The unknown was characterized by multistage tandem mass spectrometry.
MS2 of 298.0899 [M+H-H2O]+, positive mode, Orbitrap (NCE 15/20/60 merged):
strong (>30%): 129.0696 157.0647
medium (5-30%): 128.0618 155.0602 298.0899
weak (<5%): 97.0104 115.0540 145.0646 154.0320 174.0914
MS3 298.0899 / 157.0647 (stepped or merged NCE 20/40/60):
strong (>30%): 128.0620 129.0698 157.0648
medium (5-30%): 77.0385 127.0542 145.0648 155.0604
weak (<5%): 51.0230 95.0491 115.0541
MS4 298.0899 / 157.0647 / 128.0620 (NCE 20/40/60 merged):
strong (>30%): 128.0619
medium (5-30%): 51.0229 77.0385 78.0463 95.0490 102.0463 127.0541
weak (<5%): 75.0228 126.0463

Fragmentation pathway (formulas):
C17H16NO2S+, minus C6H7NOS gives C11H9O+, minus CHO gives C10H8+
- Molecular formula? C17H17NO3S
- Any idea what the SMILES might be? O=C(Cc1cccs1)NCCC(O)c1cc2ccccc2o1
